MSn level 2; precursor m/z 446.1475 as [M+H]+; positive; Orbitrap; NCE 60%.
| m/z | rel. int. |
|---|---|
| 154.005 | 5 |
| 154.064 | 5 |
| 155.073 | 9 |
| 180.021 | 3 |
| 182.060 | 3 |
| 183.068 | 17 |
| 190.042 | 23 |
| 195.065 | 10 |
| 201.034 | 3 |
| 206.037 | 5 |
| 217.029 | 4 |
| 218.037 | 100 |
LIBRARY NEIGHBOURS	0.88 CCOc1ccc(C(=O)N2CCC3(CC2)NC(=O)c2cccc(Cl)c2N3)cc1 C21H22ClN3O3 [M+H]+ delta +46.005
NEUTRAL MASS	445.1404
CANDIDATE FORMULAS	C11H28ClF3N7O2PS (-0.3 ppm), C22H24ClN3O5 (-0.5 ppm), C24H23N5S2 (+1.7 ppm), C21H27ClF2NO3P (+3.8 ppm), C19H31Cl2F2NO2S (-4.1 ppm); 117 CHNOPSFCl formulas within 5 ppm
FORMULA	C22H24ClN3O5
CLASS	Organoheterocyclic compounds > Piperidines
GROUPS	amide; lactam; methoxy; aniline nitrogen; benzene ring; piperidine; aryl chloride
NAME	7'-CHLORO-1-(3,4,5-TRIMETHOXYBENZOYL)-3',4'-DIHYDRO-1'H-SPIRO[PIPERIDINE-4,2'-QUINAZOLIN]-4'-ONE
SMILES	COc1cc(C(=O)N2CCC3(CC2)NC(=O)c2ccc(Cl)cc2N3)cc(OC)c1OC
